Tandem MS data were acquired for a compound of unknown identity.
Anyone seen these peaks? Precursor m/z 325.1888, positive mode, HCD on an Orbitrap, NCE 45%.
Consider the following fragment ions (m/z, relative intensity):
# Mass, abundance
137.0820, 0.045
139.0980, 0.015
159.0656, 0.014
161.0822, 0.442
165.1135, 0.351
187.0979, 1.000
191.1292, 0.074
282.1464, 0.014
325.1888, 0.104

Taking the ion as [M+H]+, the neutral mass is 325.1888 - 1.0073 = 324.1815 Da.
Entry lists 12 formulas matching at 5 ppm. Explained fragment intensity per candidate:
C16H20N8 +1.3 ppm, 99%
C8H21F5N8 +1.8 ppm, 52%
C13H21FN8O -2.2 ppm, 99%
C15H24F4N2O -2.9 ppm, 51%
C15H25ClN6 -4.3 ppm, 47%
Tie-break: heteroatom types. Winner C16H20N8 (+1.3 ppm, RDBE 11); runner-up C13H21FN8O needs more element kinds.
Main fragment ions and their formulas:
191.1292 C10H15N4+, loss of C6H6N4
187.0979 C10H11N4+, loss of C6H10N4
165.1135 C8H13N4+, loss of C8H8N4
161.0822 C8H9N4+, loss of C8H12N4
137.0820 C6H9N4+, loss of C10H12N4
Answer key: N-ethyl-4-(4-{pyrazolo[1,5-a]pyrazin-4-yl}piperazin-1-yl)pyrimidin-2-amine (C16H20N8); SMILES CCNc1nccc(N2CCN(c3nccn4nccc34)CC2)n1
